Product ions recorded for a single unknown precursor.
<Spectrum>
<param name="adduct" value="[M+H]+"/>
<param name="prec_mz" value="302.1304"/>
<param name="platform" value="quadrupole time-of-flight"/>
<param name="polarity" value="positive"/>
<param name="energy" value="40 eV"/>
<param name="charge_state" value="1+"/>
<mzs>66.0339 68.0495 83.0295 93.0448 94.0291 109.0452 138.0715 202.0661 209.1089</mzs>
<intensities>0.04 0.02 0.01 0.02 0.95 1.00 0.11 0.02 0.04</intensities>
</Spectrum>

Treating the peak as [M+H]+ leaves a neutral of 302.1304 - 1.0073 = 301.1231 Da.
Of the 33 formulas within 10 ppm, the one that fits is C16H16FN3O2 (+1.6 ppm, RDBE 10).
Identify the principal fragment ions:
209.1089 C11H14FN2O+, loss of C5H3NO
138.0715 C8H9FN+, loss of C8H8N2O2
109.0452 C7H6F+, loss of C9H11N3O2; fluorobenzyl
94.0291 C5H4NO+, loss of C11H13FN2O
66.0339 C4H4N+, loss of C12H13FN2O2
Explained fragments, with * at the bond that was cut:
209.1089 *NC1CCN(Cc2ccc(F)cc2)C1=O
138.0715 *CN(*)Cc1ccc(F)cc1
109.0452 *Cc1ccc(F)cc1
94.0291 *C(=O)c1ccc[nH]1
Name: N-{1-[(4-fluorophenyl)methyl]-2-oxopyrrolidin-3-yl}-1H-pyrrole-2-carboxamide; Formula: C16H16FN3O2; SMILES: O=C(NC1CCN(Cc2ccc(F)cc2)C1=O)c1ccc[nH]1
